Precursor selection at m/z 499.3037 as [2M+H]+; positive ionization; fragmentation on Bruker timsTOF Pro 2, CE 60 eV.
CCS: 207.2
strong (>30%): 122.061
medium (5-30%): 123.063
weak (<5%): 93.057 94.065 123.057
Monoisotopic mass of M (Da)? 249.1477. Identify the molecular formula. C13H19N3O2. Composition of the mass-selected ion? C26H39N6O4+. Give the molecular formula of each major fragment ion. 122.061 C7H8NO+. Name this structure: 1-(2-ethyl-1H-pyrrole-3-carbonyl)-7-methyl-1,4-diazepan-5-one. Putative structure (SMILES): CCc1[nH]ccc1C(=O)N1CCNC(=O)CC1C.
